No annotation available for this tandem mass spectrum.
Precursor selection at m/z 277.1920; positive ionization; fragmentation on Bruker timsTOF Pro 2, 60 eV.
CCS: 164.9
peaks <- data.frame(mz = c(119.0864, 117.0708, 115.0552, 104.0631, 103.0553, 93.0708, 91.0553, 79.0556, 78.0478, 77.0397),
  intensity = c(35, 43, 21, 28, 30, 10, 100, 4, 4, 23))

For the [M+H]+ case the neutral comes to 277.1920 - 1.0073 = 276.1847 Da.
9 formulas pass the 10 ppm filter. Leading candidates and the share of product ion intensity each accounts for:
C9H24N8S +0.9 ppm, 3%
C16H24N2O2 +3.4 ppm, 90%
C9H21FN8O +9.0 ppm, 15%
C11H22F2N6 -9.7 ppm, 13%
best_formula=C16H24N2O2 ppm_error=+3.4 rdbe=6
Peak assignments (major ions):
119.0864 C9H11+, loss of C7H14N2O2
117.0708 C9H9+, loss of C7H16N2O2
104.0631 C8H8+, loss of C8H17N2O2
103.0553 C8H7+, loss of C8H18N2O2
91.0553 C7H7+, loss of C9H18N2O2; benzyl/tropylium
Bond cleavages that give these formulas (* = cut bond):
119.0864 *Cc1ccccc1CC
117.0708 *Cc1ccccc1CC
104.0631 *c1ccccc1CC
103.0553 *c1ccccc1CC
Best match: CCc1ccccc1CN1CCCC(O)(CC(N)=O)C1 [C16H24N2O2]
Exact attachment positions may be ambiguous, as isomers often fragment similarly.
